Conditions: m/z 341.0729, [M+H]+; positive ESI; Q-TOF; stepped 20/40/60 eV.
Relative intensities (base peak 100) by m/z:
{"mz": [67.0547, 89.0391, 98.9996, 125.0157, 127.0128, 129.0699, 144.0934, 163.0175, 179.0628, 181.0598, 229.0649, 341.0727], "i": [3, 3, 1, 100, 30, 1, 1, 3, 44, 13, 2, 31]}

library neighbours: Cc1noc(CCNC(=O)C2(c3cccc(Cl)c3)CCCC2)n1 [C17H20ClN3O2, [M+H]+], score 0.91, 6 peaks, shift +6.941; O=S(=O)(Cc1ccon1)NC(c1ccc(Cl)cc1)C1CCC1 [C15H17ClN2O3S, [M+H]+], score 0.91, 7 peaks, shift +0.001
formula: C15H17ClN2O3S
fragments: 179.0628 C11H12Cl+, 125.0157 C7H6Cl+, 89.0391 C7H5+
smiles: C(c1noc(C2(c3ccc(Cl)cc3)CCCC2)n1)S(C)(=O)=O
